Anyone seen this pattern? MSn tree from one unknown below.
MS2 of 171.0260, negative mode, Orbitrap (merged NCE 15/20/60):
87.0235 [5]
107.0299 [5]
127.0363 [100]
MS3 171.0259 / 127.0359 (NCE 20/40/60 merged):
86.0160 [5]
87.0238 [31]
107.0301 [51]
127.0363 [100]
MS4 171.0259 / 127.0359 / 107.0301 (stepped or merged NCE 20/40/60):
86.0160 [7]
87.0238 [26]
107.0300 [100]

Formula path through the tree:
C8H5F2O2-, minus CO2 gives C7H5F2-, minus FH gives C7H4F-
- What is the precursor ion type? [M-H]-
- What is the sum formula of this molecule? C8H6F2O2
- What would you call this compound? 3,4-Difluorophenylacetic acid
- SMILES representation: Fc1ccc(CC(=O)O)cc1F
